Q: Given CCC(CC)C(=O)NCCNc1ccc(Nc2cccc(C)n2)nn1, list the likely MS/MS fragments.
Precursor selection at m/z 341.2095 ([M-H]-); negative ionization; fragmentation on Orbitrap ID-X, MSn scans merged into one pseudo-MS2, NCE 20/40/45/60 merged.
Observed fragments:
abundant: m/z 200.093 [C10H10N5-]	341.208 [C18H25N6O-]
less abundant: m/z 41.998 [CNO-]	107.061 [C6H7N2-]	114.092 [C6H12NO-]	171.079	199.084 [C10H9N5-]	226.108 [C12H12N5-]	243.135 [C12H15N6-]
low abundance: m/z 66.035 [C4H4N-]	132.056
